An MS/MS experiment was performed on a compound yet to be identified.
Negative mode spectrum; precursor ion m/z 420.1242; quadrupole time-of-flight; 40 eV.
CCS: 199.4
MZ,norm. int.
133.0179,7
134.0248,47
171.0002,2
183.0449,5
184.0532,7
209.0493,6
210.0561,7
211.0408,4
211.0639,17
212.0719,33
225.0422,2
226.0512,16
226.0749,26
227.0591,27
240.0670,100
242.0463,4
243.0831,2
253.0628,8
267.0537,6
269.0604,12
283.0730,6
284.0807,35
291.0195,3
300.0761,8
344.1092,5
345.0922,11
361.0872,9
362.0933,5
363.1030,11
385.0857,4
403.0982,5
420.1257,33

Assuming [M-H]-, what neutral mass results? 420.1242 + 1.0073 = 421.1315 Da.
Mass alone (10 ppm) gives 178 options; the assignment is C19H23N3O6S, error +1.7 ppm, RDBE 10.
Top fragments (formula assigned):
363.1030 C17H19N2O5S-, loss of C2H3NO
345.0922 C17H17N2O4S-, loss of C2H5NO2
269.0604 C11H13N2O4S-, loss of C8H9NO2
240.0670 C14H10NO3-, loss of C5H12N2O3S
226.0512 C13H8NO3-, loss of C6H14N2O3S
212.0719 C13H10NO2-, loss of C6H12N2O4S
134.0248 C7H4NO2-, loss of C12H18N2O4S
Cleavage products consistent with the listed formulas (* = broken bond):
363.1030 *Oc1cccc(C(=O)Nc2cc(S(=O)(=O)N(CC)CC)ccc2O)c1
345.0922 *c1cccc(C(=O)Nc2cc(S(=O)(=O)N(CC)CC)ccc2O)c1
269.0604 *C(=O)Nc1cc(S(=O)(=O)N(CC)CC)ccc1O
240.0670 *COc1cccc(C(=O)Nc2cc(*)ccc2O)c1
Confirmed: CCN(CC)S(=O)(=O)c1ccc(O)c(NC(=O)c2cccc(OCC(N)=O)c2)c1 (C19H23N3O6S).
